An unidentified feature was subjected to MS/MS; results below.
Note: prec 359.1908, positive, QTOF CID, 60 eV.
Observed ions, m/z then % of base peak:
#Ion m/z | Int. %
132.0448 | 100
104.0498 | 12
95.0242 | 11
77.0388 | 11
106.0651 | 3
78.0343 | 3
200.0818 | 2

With [M+H]+ as the ion type, we get M = 359.1908 - 1.0073 = 358.1835.
My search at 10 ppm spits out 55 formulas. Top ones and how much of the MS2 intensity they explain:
C14H21F3N8 -1.7 ppm, 100%
C19H26N4OS +2.2 ppm, 100%
C21H27ClN2O +6.5 ppm, 100%
C12H23FN10S +6.5 ppm, 100%
Tie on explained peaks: C19H26N4OS vs C14H21F3N8. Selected C19H26N4OS at +2.2 ppm, RDBE 9.
Here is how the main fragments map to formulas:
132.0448 C8H6NO+, loss of C11H21N3S
106.0651 C7H8N+, loss of C12H19N3OS
104.0498 C7H6N+, loss of C12H21N3OS
95.0242 C4H3N2O+, loss of C15H24N2S
77.0388 C6H5+, loss of C13H22N4OS; phenyl
The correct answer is 1-tert-butyl-N-{3-[(thiomorpholin-4-yl)methyl]phenyl}-1H-pyrazole-4-carboxamide, C19H26N4OS, SMILES CC(C)(C)n1cc(C(=O)Nc2cccc(CN3CCSCC3)c2)cn1.
